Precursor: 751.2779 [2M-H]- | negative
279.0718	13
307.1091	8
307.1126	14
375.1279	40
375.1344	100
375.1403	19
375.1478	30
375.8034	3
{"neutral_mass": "376.1423", "formula": "C22H20N2O4", "fragments": "375.1344 C22H19N2O4-; 307.1091 C18H15N2O3-", "smiles": "Cc1cccc2c1OCCC2NC(=O)c1cccc(NC(=O)c2ccco2)c1", "instrument": "Bruker timsTOF Pro 2", "collision_energy": "stepped 20/40/60 eV", "ccs": "259.7"}
